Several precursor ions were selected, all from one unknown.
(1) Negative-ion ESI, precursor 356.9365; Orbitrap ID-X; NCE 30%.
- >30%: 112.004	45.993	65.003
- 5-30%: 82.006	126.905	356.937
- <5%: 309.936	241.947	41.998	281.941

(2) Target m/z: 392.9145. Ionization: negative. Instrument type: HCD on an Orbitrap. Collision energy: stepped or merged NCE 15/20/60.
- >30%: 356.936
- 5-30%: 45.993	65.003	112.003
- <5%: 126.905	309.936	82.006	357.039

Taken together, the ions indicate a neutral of 357.9438 from 356.9365 as [M-H]-; 357.9451 from 392.9145 as [M+Cl]-.
Formula: C11H7IN2O4
Fragments: from the [M+Cl]- precursor, 126.905 I-, 112.003 C4H2NO3-, 65.003 C4HO-, 45.993 NO2-
Smiles: O=C(Nc1ccc(I)cc1)c1ccc([N+](=O)[O-])o1
